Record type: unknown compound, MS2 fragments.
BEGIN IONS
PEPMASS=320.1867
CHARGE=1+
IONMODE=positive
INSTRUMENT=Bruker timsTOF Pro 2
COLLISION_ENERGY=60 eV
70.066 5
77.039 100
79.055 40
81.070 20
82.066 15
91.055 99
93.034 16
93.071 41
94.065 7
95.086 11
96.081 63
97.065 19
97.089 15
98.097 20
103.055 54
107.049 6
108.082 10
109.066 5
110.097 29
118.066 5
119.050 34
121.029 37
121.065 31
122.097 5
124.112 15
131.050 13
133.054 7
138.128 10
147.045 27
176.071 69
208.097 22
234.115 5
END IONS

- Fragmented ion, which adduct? [M+H]+
- List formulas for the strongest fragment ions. 176.071 C10H10NO2+, 103.055 C8H7+, 96.081 C6H10N+, 91.055 C7H7+, 77.039 C6H5+
- If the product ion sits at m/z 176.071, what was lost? C8H16O2
- Formula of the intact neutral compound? C18H25NO4
- Annotated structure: O=C(O)c1cccc(OCCN2CCCC2C2CCCOC2)c1
